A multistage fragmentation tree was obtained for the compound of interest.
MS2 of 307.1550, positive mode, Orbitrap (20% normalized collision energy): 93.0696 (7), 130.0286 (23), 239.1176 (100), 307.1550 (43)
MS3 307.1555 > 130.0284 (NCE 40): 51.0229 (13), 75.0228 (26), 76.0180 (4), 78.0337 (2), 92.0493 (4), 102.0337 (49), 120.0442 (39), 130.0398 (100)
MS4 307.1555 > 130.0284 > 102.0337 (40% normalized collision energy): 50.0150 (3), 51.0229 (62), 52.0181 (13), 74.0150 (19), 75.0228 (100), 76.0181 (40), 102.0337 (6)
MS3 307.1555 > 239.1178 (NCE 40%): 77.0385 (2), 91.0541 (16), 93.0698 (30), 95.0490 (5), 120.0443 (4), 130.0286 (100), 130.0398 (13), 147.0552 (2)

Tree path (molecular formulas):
C18H19N4O+ -(C10H15N3)-> C8H4NO+ -(CO)-> C7H4N+
C18H19N4O+ -(C3H4N2)-> C15H15N2O+
1. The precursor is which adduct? [M+H]+
2. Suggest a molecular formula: C18H18N4O
3. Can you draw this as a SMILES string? N#Cc1cccc(C(=O)N2C3CCC2CC(n2cccn2)C3)c1
